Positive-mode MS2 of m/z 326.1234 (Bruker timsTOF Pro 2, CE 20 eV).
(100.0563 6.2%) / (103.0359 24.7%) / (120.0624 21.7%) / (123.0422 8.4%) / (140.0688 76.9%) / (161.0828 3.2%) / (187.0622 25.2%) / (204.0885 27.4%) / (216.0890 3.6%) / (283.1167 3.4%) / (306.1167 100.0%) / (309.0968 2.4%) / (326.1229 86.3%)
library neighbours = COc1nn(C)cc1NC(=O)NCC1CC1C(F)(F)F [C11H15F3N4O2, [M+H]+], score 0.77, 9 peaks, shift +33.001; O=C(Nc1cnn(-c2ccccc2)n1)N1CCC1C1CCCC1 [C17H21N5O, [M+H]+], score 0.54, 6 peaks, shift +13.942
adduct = [M+H]+
formula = C14H14F3N5O
precursor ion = C14H15F3N5O+
smiles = O=C(NCC1CC1C(F)(F)F)Nc1cnn(-c2ccccc2)n1
name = rac-1-(2-phenyl-2H-1,2,3-triazol-4-yl)-3-{[(1R,2R)-2-(trifluoromethyl)cyclopropyl]methyl}urea
